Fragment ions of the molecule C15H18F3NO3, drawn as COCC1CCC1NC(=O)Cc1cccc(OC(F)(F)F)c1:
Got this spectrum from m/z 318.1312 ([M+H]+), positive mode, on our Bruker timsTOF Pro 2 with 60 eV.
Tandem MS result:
175.037 = 88 C8H6F3O+ / 127.036 = 3 C7H5F2+ / 109.045 = 100 / 106.042 = 3 C7H6O+ / 89.038 = 9 C7H5+ / 84.081 = 15 C5H10N+ / 83.029 = 36 / 78.046 = 3 C6H6+ / 68.994 = 13 CF3+ / 67.054 = 17 C5H7+ / 65.039 = 4 C5H5+
CCS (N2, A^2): 167.1
